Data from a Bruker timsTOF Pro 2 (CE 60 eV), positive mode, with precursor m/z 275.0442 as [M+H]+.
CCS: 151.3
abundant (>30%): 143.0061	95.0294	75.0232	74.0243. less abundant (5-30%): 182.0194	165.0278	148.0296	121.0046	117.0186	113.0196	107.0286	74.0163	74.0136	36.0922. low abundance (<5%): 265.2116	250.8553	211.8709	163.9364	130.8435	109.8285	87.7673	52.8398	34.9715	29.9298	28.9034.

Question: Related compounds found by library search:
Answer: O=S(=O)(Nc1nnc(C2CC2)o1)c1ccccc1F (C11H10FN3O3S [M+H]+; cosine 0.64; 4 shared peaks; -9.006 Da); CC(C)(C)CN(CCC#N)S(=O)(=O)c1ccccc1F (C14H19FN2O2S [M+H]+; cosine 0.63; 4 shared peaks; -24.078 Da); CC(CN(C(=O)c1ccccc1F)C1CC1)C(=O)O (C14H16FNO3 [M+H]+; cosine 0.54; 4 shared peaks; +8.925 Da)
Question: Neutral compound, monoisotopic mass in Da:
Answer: 274.0365
Question: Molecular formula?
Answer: C11H6F4N2O2
Question: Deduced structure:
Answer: O=C(O)c1cnn(-c2cccc(F)c2)c1C(F)(F)F
